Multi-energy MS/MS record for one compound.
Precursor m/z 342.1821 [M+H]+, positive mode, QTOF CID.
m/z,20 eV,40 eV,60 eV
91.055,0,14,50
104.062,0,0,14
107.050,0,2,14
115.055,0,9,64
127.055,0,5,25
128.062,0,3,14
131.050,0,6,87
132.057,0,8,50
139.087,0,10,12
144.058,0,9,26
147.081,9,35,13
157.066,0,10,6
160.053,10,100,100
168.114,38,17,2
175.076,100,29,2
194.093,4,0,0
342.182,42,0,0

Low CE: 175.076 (C11H11O2+) most intense. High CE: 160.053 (C8H6N3O+) most intense.
1. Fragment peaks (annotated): 175.076 C11H11O2+; 168.114 C8H14N3O+; 160.053 C8H6N3O+; 157.066 C11H9O+; 147.081 C10H11O+; 144.058 C8H6N3+; 139.087 C7H11N2O+; 132.057 C7H6N3+
2. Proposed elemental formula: C19H23N3O3
3. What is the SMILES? COc1ccccc1C1CC1C(=O)N1CCCC(c2nc(C)no2)C1
